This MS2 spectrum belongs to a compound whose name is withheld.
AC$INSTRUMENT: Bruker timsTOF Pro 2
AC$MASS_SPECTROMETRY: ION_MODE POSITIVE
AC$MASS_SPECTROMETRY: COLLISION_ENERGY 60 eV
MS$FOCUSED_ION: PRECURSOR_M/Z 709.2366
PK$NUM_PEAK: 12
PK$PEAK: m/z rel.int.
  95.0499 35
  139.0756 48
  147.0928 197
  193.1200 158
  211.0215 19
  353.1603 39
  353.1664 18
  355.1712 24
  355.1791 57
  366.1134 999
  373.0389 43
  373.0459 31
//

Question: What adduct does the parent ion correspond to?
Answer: [2M+Na]+
Question: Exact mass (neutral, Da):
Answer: 343.1231
Question: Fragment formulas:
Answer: 139.0756 C8H11O2+
Question: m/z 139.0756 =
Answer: C8H11O2+
Question: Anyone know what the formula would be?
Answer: C16H19F2NO5
Question: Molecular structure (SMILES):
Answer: COc1ccc(F)c(C(=O)NCC(C(=O)O)C2CCOCC2)c1F
Question: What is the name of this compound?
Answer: 3-[(2,6-difluoro-3-methoxyphenyl)formamido]-2-(oxan-4-yl)propanoic acid
